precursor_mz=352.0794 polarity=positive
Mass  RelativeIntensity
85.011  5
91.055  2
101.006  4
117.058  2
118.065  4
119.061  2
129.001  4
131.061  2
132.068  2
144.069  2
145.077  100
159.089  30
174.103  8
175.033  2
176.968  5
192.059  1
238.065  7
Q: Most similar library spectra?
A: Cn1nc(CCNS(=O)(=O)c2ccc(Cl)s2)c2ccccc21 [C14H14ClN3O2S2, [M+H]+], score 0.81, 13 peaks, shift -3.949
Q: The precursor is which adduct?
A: [M+H]+
Q: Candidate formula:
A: C15H17N3O3S2
Q: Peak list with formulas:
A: 238.065 C10H12N3O2S+, 174.103 C10H12N3+, 145.077 C9H9N2+
Q: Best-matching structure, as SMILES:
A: COc1ccsc1S(=O)(=O)NCCc1nn(C)c2ccccc12
Q: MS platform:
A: Bruker timsTOF Pro 2
Q: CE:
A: 40 eV
Q: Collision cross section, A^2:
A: 177.6
